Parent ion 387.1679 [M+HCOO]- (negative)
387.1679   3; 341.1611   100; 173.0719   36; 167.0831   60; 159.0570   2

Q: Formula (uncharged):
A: C18H22N4O3
Q: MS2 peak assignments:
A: 341.1611 C18H21N4O3-; 173.0719 C10H9N2O-; 167.0831 C8H11N2O2-
Q: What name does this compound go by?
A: 2-{1-[2-(8-methyl-4-oxo-3,4-dihydroquinazolin-3-yl)acetyl]piperidin-2-yl}acetamide
Q: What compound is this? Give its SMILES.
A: C1CCN(C(=O)Cn2cnc3c(C)cccc3c2=O)C(CC(N)=O)C1
Q: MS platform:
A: Bruker timsTOF Pro 2
Q: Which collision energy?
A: 20 eV
Q: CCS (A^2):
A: 197.3
